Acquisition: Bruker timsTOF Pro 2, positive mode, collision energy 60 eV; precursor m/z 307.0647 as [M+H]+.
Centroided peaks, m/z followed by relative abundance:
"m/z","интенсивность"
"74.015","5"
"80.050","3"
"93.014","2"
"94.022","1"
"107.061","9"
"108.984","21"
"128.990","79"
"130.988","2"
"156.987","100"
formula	C15H12ClFN2O2
smiles	CC(=O)Nc1ccc(NC(=O)c2c(F)cccc2Cl)cc1
name	2-chloro-N-(4-acetamidophenyl)-6-fluorobenzamide
